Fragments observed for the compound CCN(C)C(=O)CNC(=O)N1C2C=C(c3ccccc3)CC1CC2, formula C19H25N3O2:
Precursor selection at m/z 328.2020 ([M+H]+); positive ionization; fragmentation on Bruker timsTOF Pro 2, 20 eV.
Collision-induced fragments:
strong [over 30%] at m/z 269.1293 [C16H17N2O2+].
medium [5 to 30%] at m/z 91.0547 [C7H7+]	117.1028 [C5H13N2O+]	143.0822 [C6H11N2O2+]	169.1019 [C13H13+]	186.1283 [C13H16N+]	212.1076 [C14H14NO+]	241.1343 [C15H17N2O+].
weak [up to 5%] at m/z 328.2020 [C19H26N3O2+].
Collision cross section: 186.2
